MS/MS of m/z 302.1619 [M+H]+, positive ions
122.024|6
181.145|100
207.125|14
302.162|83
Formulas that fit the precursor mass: C15H19N5O2 (+2.5 ppm), C12H23ClF3N3 (+4.5 ppm), C10H20ClN9 (+5.3 ppm), C11H25ClFN3O3 (-7.4 ppm), C10H17F2N9 (-9.5 ppm); 22 CHNOPSFCl formulas within 10 ppm. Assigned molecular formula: C15H19N5O2. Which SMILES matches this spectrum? CCn1cnnc1C1CCN(C(=O)c2ccc(O)nc2)CC1. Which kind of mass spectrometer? Bruker timsTOF Pro 2. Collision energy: 20 eV. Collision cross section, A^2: 169.8.
